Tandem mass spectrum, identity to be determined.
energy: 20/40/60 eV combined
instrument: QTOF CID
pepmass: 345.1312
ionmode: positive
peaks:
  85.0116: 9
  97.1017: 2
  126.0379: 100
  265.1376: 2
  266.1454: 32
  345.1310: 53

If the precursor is [M+H]+, then M = 345.1312 - 1.0073 = 344.1239 Da.
Elemental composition C15H24N2O3S2 (+3.2 ppm, RDBE 5), picked from 76 formulas within 10 ppm.
Major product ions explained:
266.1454 C14H22N2OS+, loss of CH3O2S
126.0379 C6H8NS+, loss of C9H17NO3S
Match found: C15H24N2O3S2 / Cc1nc(CS(C)(=O)=O)sc1CC(=O)NCC1CCCCC1
